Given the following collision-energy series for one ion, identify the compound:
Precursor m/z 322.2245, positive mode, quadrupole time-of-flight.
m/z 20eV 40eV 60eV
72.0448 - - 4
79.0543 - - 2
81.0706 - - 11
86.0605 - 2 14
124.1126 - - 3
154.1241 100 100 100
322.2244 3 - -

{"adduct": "[M+H]+", "fragments": "154.1241 C9H16NO+; 86.0605 C4H8NO+; 81.0706 C6H9+", "formula": "C16H27N5O2", "smiles": "C12CCCCC1N(Cc1nnnn1CC1CCOCC1)CCO2"}
